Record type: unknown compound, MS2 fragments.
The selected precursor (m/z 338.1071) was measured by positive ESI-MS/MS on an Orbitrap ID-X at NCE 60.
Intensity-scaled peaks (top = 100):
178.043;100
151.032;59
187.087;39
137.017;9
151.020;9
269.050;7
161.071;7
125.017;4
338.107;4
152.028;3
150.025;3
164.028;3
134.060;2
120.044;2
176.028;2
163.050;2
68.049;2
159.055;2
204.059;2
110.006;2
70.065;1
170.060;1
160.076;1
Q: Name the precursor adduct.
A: [M+H]+
Q: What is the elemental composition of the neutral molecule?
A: C17H15N5OS
Q: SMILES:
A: c1ccc2oc(N3CCN(c4nc5cnccc5s4)CC3)nc2c1
Q: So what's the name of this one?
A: 2-(4-{[1,3]thiazolo[4,5-c]pyridin-2-yl}piperazin-1-yl)-1,3-benzoxazole
